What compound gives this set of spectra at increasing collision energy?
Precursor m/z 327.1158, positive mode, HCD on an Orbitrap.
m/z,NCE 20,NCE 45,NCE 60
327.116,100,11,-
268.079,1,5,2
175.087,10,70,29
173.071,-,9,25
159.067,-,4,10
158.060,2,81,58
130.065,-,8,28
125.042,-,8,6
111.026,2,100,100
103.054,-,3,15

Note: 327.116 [C18H19N2O2S+] is the top peak at low CE, replaced by 111.026 [C6H7S+] once the energy is high.
{"adduct": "[M+H]+", "fragments": "175.087 C10H11N2O+, 173.071 C10H9N2O+, 159.067 C10H9NO+, 158.060 C10H8NO+, 130.065 C9H8N+, 111.026 C6H7S+", "formula": "C18H18N2O2S", "smiles": "Cc1ccsc1CCC(=O)NCc1cncc(-c2ccoc2)c1"}
